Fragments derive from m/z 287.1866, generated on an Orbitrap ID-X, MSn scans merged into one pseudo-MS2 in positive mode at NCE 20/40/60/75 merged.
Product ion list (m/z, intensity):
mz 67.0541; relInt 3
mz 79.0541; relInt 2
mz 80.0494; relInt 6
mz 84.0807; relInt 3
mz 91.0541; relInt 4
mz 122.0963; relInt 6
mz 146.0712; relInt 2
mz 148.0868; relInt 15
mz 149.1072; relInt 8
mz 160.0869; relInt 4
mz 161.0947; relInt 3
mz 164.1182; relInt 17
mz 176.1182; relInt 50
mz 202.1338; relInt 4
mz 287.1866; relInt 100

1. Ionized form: [M+H]+
2. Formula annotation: C16H22N4O
3. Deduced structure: O=C1CC2(CCN(c3ncnc4c3CCCCC4)C2)CN1
